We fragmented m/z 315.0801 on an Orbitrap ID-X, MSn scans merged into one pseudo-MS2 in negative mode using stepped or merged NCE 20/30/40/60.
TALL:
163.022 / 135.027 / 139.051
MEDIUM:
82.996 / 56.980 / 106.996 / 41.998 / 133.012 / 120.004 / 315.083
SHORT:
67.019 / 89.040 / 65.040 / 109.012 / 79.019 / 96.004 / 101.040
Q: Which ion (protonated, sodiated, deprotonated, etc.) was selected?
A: [M-H]-
Q: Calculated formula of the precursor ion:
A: C16H15N2O3S-
Q: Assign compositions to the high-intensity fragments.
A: 163.022 C9H7OS-, 139.051 C6H7N2O2-, 135.027 C8H7S-, 133.012 C8H5S-, 106.996 C6H3S-, 82.996 C4H3S-, 67.019 C4H3O-, 41.998 CNO-
Q: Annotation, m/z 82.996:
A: C4H3S-
Q: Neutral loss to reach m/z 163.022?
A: C7H8N2O2
Q: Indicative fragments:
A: 41.998 = cyanate
Q: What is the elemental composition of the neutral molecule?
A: C16H16N2O3S
Q: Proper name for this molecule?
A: N-[2-(furan-2-yl)-2-(thiophen-2-yl)ethyl]-3,5-dimethyl-1,2-oxazole-4-carboxamide
Q: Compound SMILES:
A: Cc1noc(C)c1C(=O)NCC(c1ccco1)c1cccs1
